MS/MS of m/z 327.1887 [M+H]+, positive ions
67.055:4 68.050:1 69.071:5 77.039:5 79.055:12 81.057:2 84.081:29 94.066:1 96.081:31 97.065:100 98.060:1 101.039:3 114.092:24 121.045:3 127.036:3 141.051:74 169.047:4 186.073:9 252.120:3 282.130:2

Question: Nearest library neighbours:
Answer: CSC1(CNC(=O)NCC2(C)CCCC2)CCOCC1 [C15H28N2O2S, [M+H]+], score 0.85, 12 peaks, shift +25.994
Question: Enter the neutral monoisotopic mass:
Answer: 326.1806
Question: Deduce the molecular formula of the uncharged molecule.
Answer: C17H24F2N2O2
Question: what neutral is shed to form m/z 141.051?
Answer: C9H18N2O2
Question: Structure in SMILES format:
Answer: CN(C)C1(CNC(=O)CCc2cccc(F)c2F)CCOCC1
Question: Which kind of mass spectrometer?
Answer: Bruker timsTOF Pro 2
Question: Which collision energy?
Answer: 40 eV
Question: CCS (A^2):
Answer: 168.4
